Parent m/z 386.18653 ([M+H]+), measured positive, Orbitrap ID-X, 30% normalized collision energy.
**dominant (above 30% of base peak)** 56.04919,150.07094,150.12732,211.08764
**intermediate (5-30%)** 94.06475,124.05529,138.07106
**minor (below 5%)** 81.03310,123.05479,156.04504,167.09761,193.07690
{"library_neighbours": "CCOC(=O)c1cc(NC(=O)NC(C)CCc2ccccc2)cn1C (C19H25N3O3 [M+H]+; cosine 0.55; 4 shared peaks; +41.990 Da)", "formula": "C21H24FN3O3", "smiles": "CC(C)(C)c1ccc(NC(=O)NCC2CN(c3ccc(F)cc3)C(=O)O2)cc1"}
